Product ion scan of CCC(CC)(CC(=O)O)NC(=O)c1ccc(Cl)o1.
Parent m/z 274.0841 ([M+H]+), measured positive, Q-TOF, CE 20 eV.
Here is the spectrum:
MZ	Intensity	Annotation
146.001	1.00	C5H5ClNO2+
111.081	0.23	C7H11O+
214.064	0.15	C10H13ClNO2+
128.974	0.15	C5H2ClO2+
256.074	0.06	C12H15ClNO3+
83.086	0.05	C6H11+
